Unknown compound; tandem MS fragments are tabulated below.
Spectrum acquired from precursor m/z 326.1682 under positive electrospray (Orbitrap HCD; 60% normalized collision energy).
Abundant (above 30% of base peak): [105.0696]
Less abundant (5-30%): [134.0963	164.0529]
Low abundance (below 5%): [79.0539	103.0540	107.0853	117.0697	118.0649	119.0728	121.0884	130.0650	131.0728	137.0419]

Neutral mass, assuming [M+H]+: 326.1682 - 1.0073 = 325.1609 Da.
Of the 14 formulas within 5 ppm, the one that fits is C19H23N3S (-1.1 ppm, RDBE 10).
Observed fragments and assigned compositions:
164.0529 C9H10NS+, loss of C10H14N2
134.0963 C9H12N+, loss of C10H12N2S
130.0650 C9H8N+, loss of C10H16N2S
117.0697 C9H9+, loss of C10H15N3S
105.0696 C8H9+, loss of C11H15N3S
Rough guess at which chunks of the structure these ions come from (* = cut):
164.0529 *C(=S)N(*)c1cccc(C)c1C
Taken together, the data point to 1-(2,3-dimethylphenyl)-5-(2-phenylethyl)-1,3,5-triazinane-2-thione (C19H23N3S; c1(CCN2CNC(=S)N(c3cccc(C)c3C)C2)ccccc1).
